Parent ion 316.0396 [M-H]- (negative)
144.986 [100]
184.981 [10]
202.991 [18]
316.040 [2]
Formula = C13H13ClFNO5
Smiles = O=C(O)C1COCCN1C(=O)COc1ccc(F)cc1Cl
Instrument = Bruker timsTOF Pro 2
Collision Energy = 20 eV
Ccs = 168.6
